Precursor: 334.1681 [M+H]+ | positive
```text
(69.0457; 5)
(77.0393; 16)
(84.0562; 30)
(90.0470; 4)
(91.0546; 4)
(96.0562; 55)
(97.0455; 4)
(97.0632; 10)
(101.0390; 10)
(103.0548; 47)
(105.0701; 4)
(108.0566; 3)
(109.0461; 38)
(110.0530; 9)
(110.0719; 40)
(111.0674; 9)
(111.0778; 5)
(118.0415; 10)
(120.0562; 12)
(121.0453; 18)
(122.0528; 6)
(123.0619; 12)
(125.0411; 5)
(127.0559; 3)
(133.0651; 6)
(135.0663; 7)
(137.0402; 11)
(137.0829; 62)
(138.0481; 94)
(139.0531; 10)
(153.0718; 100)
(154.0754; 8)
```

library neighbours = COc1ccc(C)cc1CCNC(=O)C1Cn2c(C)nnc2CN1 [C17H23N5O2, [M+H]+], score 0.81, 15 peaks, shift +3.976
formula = C16H20FN5O2
fragments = 153.0718 C9H10FO+; 121.0453 C8H6F+; 109.0461 C7H6F+; 103.0548 C8H7+; 84.0562 C3H6N3+
groups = amide; methoxy; secondary amine; benzene ring; aryl fluoride
smiles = COc1ccc(CCNC(=O)C2Cn3c(C)nnc3CN2)cc1F
instrument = Bruker timsTOF Pro 2
collision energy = 60 eV
ccs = 163.9
